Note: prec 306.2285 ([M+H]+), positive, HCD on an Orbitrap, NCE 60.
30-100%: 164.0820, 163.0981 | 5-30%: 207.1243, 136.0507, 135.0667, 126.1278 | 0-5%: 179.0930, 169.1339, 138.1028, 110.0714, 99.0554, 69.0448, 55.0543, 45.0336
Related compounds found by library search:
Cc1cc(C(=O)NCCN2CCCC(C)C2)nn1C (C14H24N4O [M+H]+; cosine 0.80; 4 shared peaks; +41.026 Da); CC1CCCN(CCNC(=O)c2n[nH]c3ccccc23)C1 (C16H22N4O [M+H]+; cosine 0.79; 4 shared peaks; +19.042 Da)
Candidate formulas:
C16H35NS2 (+0.4 ppm), C16H27N5O (-1.1 ppm), C15H31NO5 (+3.3 ppm), C13H28FN5O2 (-4.8 ppm)
Suggest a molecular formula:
C16H27N5O
What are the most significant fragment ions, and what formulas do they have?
207.1243 C10H15N4O+; 164.0820 C8H10N3O+; 163.0981 C8H11N4+
Resolved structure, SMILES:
Cc1nn2c(c1C(=O)NCCN1CCCC(C)C1)NCCC2
